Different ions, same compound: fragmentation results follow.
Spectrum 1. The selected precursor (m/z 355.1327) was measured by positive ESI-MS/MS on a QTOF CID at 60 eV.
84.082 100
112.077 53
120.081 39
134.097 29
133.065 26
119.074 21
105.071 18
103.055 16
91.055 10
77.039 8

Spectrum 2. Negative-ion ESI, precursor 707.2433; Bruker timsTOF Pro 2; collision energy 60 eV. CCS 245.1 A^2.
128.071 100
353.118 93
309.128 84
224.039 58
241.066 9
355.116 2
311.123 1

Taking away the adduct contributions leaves 354.1254 from 355.1327 as [M+H]+, 354.1253 from 707.2433 as [2M-H]-.
What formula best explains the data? C16H22N2O5S
Annotate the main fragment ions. from the [M+H]+ precursor, 134.097 C9H12N+; 133.065 C9H9O+; 120.081 C8H10N+; 112.077 C6H10NO+; 84.082 C5H10N+
Suggested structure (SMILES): CNS(=O)(=O)c1ccc(CCC(=O)N2CCCC(C(=O)O)C2)cc1
